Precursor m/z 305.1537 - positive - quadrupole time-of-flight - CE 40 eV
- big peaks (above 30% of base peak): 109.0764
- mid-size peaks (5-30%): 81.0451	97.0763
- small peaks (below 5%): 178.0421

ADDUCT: [M+H]+
FORMULA: C16H21ClN4
FRAGMENTS: 109.0764 C6H9N2+; 97.0763 C5H9N2+; 81.0451 C4H5N2+
RDBE: 8
GROUPS: secondary amine, aniline nitrogen, benzene ring, pyrrolidine, imidazole, aryl chloride
SMILES: C1CC(NCc2nccn2CC)CN1c1cccc(Cl)c1
